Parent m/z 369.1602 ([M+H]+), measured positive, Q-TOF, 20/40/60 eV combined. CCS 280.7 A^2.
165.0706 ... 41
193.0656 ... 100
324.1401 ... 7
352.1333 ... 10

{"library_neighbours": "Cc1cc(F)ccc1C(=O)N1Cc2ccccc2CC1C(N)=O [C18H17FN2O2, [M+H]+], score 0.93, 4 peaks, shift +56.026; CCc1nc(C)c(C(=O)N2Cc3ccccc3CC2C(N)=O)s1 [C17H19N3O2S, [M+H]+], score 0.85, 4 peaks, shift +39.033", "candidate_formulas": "C24H20N2O2 (+1.2 ppm), C22H25O3P (-3.3 ppm), C18H28ClF3S (-6.3 ppm), C17H25FN4S2 (+6.7 ppm), C29H20 (-9.7 ppm); 82 CHNOPSFCl formulas within 10 ppm", "formula": "C24H20N2O2", "fragments": "352.1333 C24H18NO2+, 193.0656 C14H9O+, 165.0706 C13H9+", "smiles": "NC(=O)C1Cc2ccccc2CN1C(=O)c1ccc2c(c1)-c1ccccc1C2"}
